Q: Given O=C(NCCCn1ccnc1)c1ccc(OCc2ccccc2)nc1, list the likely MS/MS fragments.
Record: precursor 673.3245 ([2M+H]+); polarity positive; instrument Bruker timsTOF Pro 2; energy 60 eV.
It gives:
+++ > 30 %: 212.071 / 269.129
++ 5–30 %: 91.054 / 122.023 / 159.091 / 179.083 / 337.166
+ ≤ 5 %: 241.096
Ion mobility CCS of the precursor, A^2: 244.1
